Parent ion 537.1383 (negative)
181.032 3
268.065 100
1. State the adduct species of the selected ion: [2M-H]-
2. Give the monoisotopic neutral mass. 269.0722
3. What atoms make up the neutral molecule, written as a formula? C12H15NO4S
4. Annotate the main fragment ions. 268.065 C12H14NO4S-; 181.032 C9H9O2S-
5. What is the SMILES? O=C(O)CN(C)S(=O)(=O)c1ccc2c(c1)CCC2
6. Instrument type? Bruker timsTOF Pro 2
7. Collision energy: 20 eV
8. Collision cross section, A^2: 215.0
